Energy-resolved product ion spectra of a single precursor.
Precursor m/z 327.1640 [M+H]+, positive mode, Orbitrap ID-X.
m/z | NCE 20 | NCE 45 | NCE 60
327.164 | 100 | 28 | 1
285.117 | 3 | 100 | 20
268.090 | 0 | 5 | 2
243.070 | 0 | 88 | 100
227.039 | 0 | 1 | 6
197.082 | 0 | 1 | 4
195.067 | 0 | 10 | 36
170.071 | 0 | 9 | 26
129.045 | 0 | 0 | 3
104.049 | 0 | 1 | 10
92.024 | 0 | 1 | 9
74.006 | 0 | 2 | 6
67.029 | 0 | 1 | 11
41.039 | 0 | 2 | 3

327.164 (C18H23N4S+) is most intense at low collision energy but is overtaken by 243.070 (C12H11N4S+) at high collision energy.
Label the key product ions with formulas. 285.117 C15H17N4S+; 243.070 C12H11N4S+. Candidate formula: C18H22N4S. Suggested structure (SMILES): CCCN(CCC)c1nc(SC)nc(-c2ccccc2)c1C#N.
